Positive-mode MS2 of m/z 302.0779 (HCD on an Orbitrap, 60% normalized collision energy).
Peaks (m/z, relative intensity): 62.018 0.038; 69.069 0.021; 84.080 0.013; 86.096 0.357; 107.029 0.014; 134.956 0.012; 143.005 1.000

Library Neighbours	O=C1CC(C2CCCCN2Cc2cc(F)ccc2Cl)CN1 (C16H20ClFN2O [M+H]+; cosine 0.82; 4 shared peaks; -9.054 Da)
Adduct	[M+H]+
Formula	C14H17ClFNOS
Precursor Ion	C14H18ClFNOS+
Fragments	143.005 C7H5ClF+, 86.096 C5H12N+, 62.018 C2H6S+
Smiles	O=C(CSCc1c(F)cccc1Cl)N1CCCCC1
